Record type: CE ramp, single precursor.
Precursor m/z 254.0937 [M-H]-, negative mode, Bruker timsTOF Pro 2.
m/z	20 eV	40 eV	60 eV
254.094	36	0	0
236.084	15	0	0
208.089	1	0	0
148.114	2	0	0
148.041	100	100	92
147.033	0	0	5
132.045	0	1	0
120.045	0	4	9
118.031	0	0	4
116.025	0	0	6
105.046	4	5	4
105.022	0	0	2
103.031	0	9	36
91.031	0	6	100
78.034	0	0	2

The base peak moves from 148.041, C8H6NO2-, at the lowest energy to 91.031, C5H3N2-, at the highest.
- Dominant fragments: 236.084 C14H10N3O-, 148.041 C8H6NO2-, 103.031 C6H3N2-, 91.031 C5H3N2-
- Identify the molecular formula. C14H13N3O2
- Please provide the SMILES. Cc1cccc(O)c1NC(=O)c1cc(C#N)cn1C
